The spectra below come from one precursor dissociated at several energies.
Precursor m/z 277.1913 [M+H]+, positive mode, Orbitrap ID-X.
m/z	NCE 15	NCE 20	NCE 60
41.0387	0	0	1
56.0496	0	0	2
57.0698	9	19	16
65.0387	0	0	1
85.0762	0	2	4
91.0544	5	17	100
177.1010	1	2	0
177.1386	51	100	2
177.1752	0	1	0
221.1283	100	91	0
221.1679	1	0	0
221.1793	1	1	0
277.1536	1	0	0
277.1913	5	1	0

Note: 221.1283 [C12H17N2O2+] is the top peak at low CE, replaced by 91.0544 [C7H7+] once the energy is high.
Assigned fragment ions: 221.1283 C12H17N2O2+; 177.1386 C11H17N2+; 91.0544 C7H7+; 57.0698 C4H9+. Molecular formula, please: C16H24N2O2. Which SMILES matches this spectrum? CC(C)(C)OC(=O)N1CCN(Cc2ccccc2)CC1.
